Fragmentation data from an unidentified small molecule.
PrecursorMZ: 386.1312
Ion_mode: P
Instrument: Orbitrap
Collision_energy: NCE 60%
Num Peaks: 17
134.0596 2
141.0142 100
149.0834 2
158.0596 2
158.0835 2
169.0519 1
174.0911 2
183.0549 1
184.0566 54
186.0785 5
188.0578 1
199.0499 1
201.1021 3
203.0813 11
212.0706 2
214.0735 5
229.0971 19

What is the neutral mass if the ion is [M+H]+? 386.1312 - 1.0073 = 385.1239 Da.
Q: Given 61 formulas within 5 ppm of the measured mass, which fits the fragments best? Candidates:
C20H17F2N3O3 +0.3 ppm, 100%
C10H15F4N9O3 +1.4 ppm, 100%
C13H17F2N9OS -1.5 ppm, 100%
C17H18F3N3O4 -2.6 ppm, 100%
NOTE: C20H17F2N3O3 and C10H15F4N9O3 tie on coverage -> reporting C20H17F2N3O3 (+0.3 ppm, RDBE 13)
Sub-formulas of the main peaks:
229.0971 C13H13N2O2+, loss of C7H5F2NO
214.0735 C12H10N2O2+, loss of C8H8F2NO
203.0813 C11H11N2O2+, loss of C9H7F2NO
201.1021 C12H13N2O+, loss of C8H5F2NO2
186.0785 C11H10N2O+, loss of C9H8F2NO2
184.0566 C9H8F2NO+, loss of C11H10N2O2
141.0142 C7H3F2O+, loss of C13H15N3O2
The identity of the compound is COc1ccc(-c2ccc(=O)n(CCNC(=O)c3c(F)cccc3F)n2)cc1, formula C20H17F2N3O3.
Alternative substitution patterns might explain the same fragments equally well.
